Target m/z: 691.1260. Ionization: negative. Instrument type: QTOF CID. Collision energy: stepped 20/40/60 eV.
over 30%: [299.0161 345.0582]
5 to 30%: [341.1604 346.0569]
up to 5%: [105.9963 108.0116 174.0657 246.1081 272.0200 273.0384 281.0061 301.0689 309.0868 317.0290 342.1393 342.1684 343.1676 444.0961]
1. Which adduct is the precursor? [2M-H]-
2. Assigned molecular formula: C13H18N2O5S2
3. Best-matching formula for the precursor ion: C26H35N4O10S4-
4. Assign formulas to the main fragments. 345.0582 C13H17N2O5S2-
5. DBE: 6
6. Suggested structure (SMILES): c1(S(N)(=O)=O)cc(C)c(C(=O)N2CCCC2C(=O)OCC)s1
